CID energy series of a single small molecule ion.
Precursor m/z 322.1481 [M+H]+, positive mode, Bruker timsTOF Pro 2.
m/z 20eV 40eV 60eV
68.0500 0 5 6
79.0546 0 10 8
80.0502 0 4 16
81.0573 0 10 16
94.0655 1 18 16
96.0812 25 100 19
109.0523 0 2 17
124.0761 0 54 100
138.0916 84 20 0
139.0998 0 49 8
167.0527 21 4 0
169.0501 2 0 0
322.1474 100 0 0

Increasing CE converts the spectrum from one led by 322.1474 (C17H24NO3S+) to one led by 124.0761 (C7H10NO+).
1. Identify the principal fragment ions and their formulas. 167.0527 C9H11OS+, 139.0998 C8H13NO+, 138.0916 C8H12NO+, 124.0761 C7H10NO+, 109.0523 C6H7NO+, 96.0812 C6H10N+, 94.0655 C6H8N+, 81.0573 C5H7N+
2. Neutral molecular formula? C17H23NO3S
3. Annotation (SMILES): c1cc(S(=O)(=O)Cc2ncc(C(C)(C)C)o2)ccc1C(C)C
